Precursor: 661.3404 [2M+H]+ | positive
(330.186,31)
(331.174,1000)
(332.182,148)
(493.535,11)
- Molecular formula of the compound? C15H21F3N4O
- Major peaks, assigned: 331.174 C15H22F3N4O+
- Instrument: Bruker timsTOF Pro 2
- Energy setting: 20 eV
- CCS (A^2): 256.2
